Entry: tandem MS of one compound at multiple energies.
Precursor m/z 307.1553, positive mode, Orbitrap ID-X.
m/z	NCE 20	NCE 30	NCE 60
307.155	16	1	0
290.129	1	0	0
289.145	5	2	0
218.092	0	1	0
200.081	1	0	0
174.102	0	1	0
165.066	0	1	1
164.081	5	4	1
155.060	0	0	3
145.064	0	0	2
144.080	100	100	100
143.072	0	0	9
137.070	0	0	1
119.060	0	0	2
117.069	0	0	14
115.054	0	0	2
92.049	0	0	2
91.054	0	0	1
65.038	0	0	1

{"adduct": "[M+H]+", "formula": "C18H18N4O", "smiles": "O=C(NCCc1c[nH]c2ccccc12)c1cc(C2CC2)ncn1", "name": "6-Cyclopropyl-N-[2-(1H-indol-3-yl)ethyl]pyrimidine-4-carboxamide"}
